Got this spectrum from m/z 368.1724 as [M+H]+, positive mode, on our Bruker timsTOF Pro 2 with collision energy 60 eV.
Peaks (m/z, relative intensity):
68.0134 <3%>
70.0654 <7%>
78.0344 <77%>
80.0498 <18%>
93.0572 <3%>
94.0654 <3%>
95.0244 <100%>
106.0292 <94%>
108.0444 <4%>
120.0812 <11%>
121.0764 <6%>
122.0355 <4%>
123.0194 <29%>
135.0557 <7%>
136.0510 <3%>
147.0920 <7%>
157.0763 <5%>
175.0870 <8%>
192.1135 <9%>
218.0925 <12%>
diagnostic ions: 70.0654 = pyrrolinium (proline/pyrrolidine immonium)
formula: C19H21N5O3
rdbe: 12
groups: amide; pyridine; pyrrolidine
name: 5-(cyclopropylmethoxy)-N-[1-(pyridine-4-carbonyl)pyrrolidin-3-yl]pyrazine-2-carboxamide
smiles: O=C(NC1CCN(C(=O)c2ccncc2)C1)c1cnc(OCC2CC2)cn1
